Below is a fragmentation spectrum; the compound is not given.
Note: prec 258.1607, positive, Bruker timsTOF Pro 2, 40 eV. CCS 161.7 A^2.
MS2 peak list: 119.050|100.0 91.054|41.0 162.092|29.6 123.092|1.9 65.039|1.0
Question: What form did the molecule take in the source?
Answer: [M+H]+
Question: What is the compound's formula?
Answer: C15H19N3O
Question: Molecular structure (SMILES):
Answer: Cc1ccc(C(=O)NCCn2nc(C)cc2C)cc1
